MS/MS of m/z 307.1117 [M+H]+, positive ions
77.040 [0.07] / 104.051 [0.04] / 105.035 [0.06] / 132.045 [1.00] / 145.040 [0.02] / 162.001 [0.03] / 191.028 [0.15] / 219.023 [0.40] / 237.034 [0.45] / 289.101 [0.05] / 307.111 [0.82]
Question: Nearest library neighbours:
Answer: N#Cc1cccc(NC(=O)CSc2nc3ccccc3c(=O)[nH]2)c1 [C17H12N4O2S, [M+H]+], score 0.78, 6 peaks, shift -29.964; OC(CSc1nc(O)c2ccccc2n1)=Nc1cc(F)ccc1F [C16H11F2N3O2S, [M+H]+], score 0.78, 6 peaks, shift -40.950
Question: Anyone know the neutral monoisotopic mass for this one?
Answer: 306.1038
Question: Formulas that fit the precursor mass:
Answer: C15H18N2O3S (+2.0 ppm), C20H15FO2 (-3.9 ppm), C8H21ClFN4O3P (+6.7 ppm); 52 CHNOPSFCl formulas within 10 ppm
Question: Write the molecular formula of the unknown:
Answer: C15H18N2O3S
Question: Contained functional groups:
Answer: carboxylic acid, thioether, benzene ring, pyrimidine
Question: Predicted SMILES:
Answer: CC(C)CCn1c(SCC(=O)O)nc2ccccc2c1=O
Question: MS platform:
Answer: Bruker timsTOF Pro 2
Question: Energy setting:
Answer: 20/40/60 eV combined
Question: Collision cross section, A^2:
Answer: 170.0
